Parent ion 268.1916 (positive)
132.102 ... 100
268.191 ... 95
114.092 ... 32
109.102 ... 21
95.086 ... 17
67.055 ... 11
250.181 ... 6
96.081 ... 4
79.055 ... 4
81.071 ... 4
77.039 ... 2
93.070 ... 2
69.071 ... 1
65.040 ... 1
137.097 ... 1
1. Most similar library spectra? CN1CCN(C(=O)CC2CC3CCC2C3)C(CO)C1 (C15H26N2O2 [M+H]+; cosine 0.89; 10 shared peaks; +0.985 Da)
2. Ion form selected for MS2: [M+H]+
3. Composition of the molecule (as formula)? C15H25NO3
4. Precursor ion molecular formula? C15H26NO3+
5. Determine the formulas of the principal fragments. 132.102 C6H14NO2+, 114.092 C6H12NO+, 109.102 C8H13+
6. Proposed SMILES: C(=O)(CC1CC2CCC1C2)N1C(CO)CCC1CO
7. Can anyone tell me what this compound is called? rac-2-{bicyclo[2.2.1]heptan-2-yl}-1-[(2R,5R)-2,5-bis(hydroxymethyl)pyrrolidin-1-yl]ethan-1-one
8. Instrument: Bruker timsTOF Pro 2
9. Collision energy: stepped 20/40/60 eV
